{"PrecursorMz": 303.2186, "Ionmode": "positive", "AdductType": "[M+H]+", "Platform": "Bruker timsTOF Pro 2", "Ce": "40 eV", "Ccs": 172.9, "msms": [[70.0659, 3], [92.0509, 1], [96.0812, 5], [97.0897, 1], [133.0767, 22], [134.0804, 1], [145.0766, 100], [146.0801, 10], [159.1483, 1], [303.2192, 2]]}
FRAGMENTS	145.0766 C9H9N2+; 133.0767 C8H9N2+; 96.0812 C6H10N+
FORMULA	C17H26N4O
RDBE	7
SMILES	Cc1cccn2c(CNC3(CCO)CCN(C)CC3)cnc12
